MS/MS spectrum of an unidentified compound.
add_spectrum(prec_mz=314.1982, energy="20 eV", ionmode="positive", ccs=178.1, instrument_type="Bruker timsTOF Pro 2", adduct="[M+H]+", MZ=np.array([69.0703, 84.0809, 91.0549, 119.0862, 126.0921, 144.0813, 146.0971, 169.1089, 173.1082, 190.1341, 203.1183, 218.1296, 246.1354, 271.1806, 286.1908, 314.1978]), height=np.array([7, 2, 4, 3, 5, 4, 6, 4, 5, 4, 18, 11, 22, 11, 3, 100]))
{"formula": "C17H23N5O", "smiles": "CC(NC(=O)Cn1nnnc1CCCc1ccccc1)C1CC1"}
